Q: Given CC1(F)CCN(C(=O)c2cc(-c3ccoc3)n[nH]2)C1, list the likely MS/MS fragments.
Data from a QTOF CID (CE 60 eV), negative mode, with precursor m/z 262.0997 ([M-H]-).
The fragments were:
tall (> 30 %) | 132.0322 [C7H4N2O-], 131.0251 [C7H3N2O-], 80.0506 [C5H6N-]
medium (5–30 %) | 198.0677 [C11H8N3O-], 186.0673 [C10H8N3O-], 170.0610, 170.0343 [C9H4N3O-], 147.0433, 104.0272, 89.0135, 77.0405, 65.9984
